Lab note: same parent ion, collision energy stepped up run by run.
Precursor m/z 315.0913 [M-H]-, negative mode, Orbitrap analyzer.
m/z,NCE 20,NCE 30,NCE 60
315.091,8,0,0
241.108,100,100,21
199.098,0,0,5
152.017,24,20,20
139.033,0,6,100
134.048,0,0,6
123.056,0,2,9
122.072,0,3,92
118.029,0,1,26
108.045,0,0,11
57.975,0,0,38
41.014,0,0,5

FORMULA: C15H16N4O2S
SMILES: Cc1cc(C)nc(SCC(=O)Nc2oc(C)c(C)c2C#N)n1
